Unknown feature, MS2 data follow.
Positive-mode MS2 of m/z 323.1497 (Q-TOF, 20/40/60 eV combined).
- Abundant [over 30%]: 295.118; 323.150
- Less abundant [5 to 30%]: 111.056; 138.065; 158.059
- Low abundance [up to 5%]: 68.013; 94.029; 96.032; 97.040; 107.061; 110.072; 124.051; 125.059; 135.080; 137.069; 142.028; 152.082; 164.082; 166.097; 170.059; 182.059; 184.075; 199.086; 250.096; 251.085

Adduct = [M+H]+
Precursor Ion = C13H19F4N4O+
Formula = C13H18F4N4O
Groups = tertiary amine, aniline nitrogen, piperazine, pyrimidine
Smiles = n1cnc(N2CCN(CC(F)(F)C(F)F)CC2)cc1OCC
